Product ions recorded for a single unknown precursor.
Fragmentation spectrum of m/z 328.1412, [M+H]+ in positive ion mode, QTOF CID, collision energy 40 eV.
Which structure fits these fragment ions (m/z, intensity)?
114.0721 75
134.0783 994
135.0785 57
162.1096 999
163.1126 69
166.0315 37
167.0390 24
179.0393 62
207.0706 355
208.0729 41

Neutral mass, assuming [M+H]+: 328.1412 - 1.0073 = 327.1339 Da.
Taking C14H19F2N5S from the 42 candidates at 10 ppm (+3.1 ppm error, RDBE 7).
Fragment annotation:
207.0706 C9H11N4S+, loss of C5H9F2N
179.0393 C7H7N4S+, loss of C7H13F2N
166.0315 C6H6N4S+, loss of C8H14F2N
162.1096 C8H14F2N+, loss of C6H6N4S
134.0783 C6H10F2N+, loss of C8H10N4S
114.0721 C6H9FN+, loss of C8H11FN4S
Compound: 4,4-difluoro-1-[3-({1-methyl-1H-pyrazolo[3,4-d]pyrimidin-4-yl}sulfanyl)propyl]piperidine. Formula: C14H19F2N5S. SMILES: Cn1ncc2c(SCCCN3CCC(F)(F)CC3)ncnc21.
